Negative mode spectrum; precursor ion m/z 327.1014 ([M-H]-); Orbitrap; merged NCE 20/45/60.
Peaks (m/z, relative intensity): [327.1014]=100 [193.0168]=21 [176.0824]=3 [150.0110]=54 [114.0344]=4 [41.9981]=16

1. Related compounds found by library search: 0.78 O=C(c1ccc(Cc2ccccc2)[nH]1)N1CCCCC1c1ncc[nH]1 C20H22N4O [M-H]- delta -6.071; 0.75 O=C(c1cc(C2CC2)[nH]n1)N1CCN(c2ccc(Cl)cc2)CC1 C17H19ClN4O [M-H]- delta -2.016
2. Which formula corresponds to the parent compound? C17H17ClN4O
3. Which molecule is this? 5-chloro-2-[2-(1H-imidazol-2-yl)piperidine-1-carbonyl]-1H-indole
4. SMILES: O=C(c1cc2cc(Cl)ccc2[nH]1)N1CCCCC1c1ncc[nH]1
